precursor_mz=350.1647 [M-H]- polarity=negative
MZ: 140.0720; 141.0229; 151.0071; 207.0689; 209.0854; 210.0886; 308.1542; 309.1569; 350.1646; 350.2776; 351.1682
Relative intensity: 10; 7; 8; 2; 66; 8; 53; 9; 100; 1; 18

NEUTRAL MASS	351.1714
CANDIDATE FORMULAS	C18H26ClN3O2 (+1.8 ppm), C16H31ClNO3P (-2.9 ppm), C17H31Cl2NO2 (-3.4 ppm), C15H27ClF5N (-9.2 ppm); 42 CHNOPSFCl formulas within 10 ppm
FORMULA	C18H26ClN3O2
FRAGMENTS	308.1542 C16H23ClN3O-, 209.0854 C11H14ClN2-, 151.0071 C7H4ClN2-, 141.0229 C6H6ClN2-, 140.0720 C7H10NO2-
NEUTRAL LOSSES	C2H2O (ketene) to 308.1542
GROUPS	amide; aniline nitrogen; benzene ring; piperidine; aryl chloride
SMILES	CC(=O)NC(C(=O)Nc1cc(Cl)ccc1N1CCCCC1)C(C)C
INSTRUMENT	Bruker timsTOF Pro 2
COLLISION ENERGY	stepped 20/40/60 eV
CCS	186.7
